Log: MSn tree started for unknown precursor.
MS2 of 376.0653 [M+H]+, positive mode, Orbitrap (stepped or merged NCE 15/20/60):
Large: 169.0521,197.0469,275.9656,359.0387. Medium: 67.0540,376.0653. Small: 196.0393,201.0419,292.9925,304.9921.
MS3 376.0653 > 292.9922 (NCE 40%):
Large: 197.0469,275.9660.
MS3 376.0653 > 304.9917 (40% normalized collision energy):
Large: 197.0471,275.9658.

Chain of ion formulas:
C17H19BrN3O2+ -(C5H9N)-> C12H10BrN2O2+
C17H19BrN3O2+ -(C4H9N)-> C13H10BrN2O2+
Formula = C17H18BrN3O2
Smiles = NC(CNC(=O)c1cccnc1Oc1ccc(Br)cc1)C1CC1
